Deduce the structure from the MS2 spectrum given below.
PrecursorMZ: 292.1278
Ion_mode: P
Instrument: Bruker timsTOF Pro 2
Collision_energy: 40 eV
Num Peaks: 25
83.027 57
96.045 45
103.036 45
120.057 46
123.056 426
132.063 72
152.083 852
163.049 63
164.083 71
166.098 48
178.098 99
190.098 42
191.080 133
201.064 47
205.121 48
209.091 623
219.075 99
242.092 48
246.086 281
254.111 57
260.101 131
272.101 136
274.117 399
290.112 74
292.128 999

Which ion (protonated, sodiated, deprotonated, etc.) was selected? [M+H]+. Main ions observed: 274.117 C12H15F3N3O+, 260.101 C11H13F3N3O+, 246.086 C10H11F3N3O+, 178.098 C9H12N3O+, 132.063 C6H8F2N+. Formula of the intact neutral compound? C12H16F3N3O2. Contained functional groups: alcohol; methoxy; aniline nitrogen; piperidine; pyrimidine; trifluoromethyl. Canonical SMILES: COc1cc(C)nc(N2CCC(O)(C(F)(F)F)CC2)n1.
